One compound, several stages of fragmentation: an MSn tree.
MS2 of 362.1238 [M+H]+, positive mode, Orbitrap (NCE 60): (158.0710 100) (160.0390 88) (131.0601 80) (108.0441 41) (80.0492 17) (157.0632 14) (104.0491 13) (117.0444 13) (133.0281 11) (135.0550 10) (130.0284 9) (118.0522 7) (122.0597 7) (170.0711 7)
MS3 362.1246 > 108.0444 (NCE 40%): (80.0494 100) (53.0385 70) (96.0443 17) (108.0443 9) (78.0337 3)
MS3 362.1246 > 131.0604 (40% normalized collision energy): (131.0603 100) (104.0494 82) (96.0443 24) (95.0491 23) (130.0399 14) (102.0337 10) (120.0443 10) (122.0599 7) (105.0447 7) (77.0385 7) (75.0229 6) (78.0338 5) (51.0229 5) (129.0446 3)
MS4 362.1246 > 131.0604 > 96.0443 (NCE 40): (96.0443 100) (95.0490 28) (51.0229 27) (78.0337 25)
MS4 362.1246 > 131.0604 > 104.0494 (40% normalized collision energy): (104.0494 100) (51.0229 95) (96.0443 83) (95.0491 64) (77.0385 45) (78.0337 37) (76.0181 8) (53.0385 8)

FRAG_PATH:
C19H16N5O3+ -(C11H9N3O3)-> C8H7N2+ -(CHN)-> C7H6N+
Which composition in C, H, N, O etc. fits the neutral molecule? C19H15N5O3
Which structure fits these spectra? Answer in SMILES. O=C1c2ccccc2C(=O)N1CC(=O)NCc1cccnc1-n1ccnc1
